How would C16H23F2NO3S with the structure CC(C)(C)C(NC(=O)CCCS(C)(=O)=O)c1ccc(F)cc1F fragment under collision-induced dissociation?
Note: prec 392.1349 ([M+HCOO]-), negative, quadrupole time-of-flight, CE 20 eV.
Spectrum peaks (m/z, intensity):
346.130 100
326.124 50
306.118 7
146.028 6
144.013 2
78.986 3
